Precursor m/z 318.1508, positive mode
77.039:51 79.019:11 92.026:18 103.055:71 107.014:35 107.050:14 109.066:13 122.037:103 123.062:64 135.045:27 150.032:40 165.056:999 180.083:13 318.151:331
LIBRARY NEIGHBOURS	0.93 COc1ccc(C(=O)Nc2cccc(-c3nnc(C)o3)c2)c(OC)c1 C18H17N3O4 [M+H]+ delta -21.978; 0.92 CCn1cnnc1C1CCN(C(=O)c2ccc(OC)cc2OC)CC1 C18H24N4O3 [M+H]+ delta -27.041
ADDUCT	[M+H]+
FORMULA	C18H20FNO3
SMILES	COc1ccc(C(=O)N(C)CCc2ccccc2F)c(OC)c1
NAME	N-[2-(2-fluorophenyl)ethyl]-2,4-dimethoxy-N-methylbenzamide
INSTRUMENT	Bruker timsTOF Pro 2
COLLISION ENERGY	20/40/60 eV combined
CCS	169.2
